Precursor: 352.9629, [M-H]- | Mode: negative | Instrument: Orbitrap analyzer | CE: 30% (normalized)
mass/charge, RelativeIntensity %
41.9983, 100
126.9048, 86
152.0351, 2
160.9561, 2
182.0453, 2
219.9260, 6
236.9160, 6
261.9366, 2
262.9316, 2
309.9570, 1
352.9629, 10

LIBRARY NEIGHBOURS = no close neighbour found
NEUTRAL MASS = 353.9713
FORMULA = C9H11IN2O5
FRAGMENTS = 236.9160 C4H2IN2O2-; 126.9048 I-; 41.9983 CNO-
CLASS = Pyrimidine nucleosides / Pyrimidine 2-deoxyribonucleosides
NAME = idoxuridine
SMILES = O=c1[nH]c(=O)n(C2CC(O)C(CO)O2)cc1I
